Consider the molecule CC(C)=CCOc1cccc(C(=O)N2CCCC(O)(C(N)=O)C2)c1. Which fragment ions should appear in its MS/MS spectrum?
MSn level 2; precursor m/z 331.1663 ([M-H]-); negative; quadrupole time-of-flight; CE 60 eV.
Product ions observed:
Abundant (30-100%): 92.0266 [C6H4O-], 93.0344 [C6H5O-], 148.0408 [C8H6NO2-], 160.0403 [C9H6NO2-], 172.0407, 175.0278, 200.0713 [C12H10NO2-], 218.0821 [C12H12NO3-]
